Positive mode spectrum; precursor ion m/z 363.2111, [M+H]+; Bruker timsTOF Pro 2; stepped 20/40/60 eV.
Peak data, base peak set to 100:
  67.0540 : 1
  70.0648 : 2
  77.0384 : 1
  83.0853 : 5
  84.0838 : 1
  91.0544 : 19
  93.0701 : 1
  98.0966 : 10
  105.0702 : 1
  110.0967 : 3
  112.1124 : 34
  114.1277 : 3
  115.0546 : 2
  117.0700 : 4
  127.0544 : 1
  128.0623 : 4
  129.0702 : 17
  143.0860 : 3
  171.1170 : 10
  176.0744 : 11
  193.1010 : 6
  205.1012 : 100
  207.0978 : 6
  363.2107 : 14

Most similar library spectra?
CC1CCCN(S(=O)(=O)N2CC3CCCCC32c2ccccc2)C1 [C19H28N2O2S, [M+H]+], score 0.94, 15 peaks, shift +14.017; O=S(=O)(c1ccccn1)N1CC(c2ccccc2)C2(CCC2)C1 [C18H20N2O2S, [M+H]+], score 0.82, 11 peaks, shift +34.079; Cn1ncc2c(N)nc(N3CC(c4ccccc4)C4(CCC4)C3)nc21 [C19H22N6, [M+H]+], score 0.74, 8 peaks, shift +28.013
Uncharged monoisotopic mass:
362.2028
Formulas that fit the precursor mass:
C20H30N2O2S (+2.8 ppm), C15H30F4N2OS (+6.4 ppm), C9H28ClFN10O2 (-8.6 ppm); 42 CHNOPSFCl formulas within 10 ppm
Composition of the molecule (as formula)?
C20H30N2O2S
MS2 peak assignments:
176.0744 C7H14NO2S+, 129.0702 C10H9+, 112.1124 C7H14N+, 98.0966 C6H12N+, 91.0544 C7H7+
What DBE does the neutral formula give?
7
Which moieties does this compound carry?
sulfonamide; benzene ring; piperidine
Inferred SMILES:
CC1CC(C)CN(S(=O)(=O)N2CC3CCCCC32c2ccccc2)C1
